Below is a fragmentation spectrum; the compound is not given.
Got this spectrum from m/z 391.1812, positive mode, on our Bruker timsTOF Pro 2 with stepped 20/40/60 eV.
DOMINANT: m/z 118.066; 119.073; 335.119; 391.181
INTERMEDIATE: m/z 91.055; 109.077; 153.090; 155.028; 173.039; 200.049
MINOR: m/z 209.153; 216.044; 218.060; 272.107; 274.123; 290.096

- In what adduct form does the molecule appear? [M+H]+
- Give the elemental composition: C19H26N4O3S
- Candidate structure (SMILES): Cc1nn(CC(=O)NC(C)(C)C)c(C)c1S(=O)(=O)N1CCc2ccccc21
